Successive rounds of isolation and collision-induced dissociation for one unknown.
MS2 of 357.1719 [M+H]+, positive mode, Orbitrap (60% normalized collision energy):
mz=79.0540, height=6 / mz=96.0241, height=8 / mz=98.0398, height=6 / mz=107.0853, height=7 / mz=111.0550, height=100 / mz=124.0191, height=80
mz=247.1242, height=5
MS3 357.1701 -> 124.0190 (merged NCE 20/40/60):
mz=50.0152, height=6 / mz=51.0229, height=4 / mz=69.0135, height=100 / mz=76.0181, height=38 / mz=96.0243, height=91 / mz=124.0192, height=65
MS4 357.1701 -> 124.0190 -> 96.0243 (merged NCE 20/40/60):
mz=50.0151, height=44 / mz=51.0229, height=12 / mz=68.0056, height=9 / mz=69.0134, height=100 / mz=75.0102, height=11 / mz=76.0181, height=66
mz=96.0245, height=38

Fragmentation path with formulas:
C19H22FN4O2+ -(C13H19N3O)-> C6H3FNO+ -(CO)-> C5H3FN+
Question: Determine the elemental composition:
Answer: C19H21FN4O2
Question: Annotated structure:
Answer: Cc1cnc(OCC23CCCC2CN(C(=O)c2ccncc2F)C3)nc1
Question: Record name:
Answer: 2-{[2-(3-fluoropyridine-4-carbonyl)-octahydrocyclopenta[c]pyrrol-3a-yl]methoxy}-5-methylpyrimidine
